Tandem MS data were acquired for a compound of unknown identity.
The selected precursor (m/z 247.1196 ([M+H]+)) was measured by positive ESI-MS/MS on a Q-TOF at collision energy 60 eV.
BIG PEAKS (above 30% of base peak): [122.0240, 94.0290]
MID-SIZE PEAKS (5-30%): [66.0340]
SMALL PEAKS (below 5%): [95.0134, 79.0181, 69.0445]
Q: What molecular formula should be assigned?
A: C12H14N4O2
Q: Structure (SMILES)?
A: O=C(NCCCn1ccnc1)c1ccc(O)nc1
